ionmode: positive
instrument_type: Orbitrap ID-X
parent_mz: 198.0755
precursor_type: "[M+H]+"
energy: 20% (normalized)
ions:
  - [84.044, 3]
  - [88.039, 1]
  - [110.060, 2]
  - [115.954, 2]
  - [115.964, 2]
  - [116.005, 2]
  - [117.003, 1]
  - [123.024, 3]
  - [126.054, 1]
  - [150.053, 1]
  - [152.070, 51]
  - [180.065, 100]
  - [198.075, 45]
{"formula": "C9H11NO4", "smiles": "Cc1cc(O)cc(=O)n1C(C)C(=O)O", "name": "2-(4-hydroxy-6-methyl-2-oxopyridin-1(2H)-yl)propanoic acid"}
